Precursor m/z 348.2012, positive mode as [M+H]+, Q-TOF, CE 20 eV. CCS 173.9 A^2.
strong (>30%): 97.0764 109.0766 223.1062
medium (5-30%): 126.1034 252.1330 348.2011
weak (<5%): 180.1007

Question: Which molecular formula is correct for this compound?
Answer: C15H24F3N5O
Question: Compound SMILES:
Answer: C1CN(CC(F)(F)F)CCC1CNC(=O)NCc1cnn(C)c1C
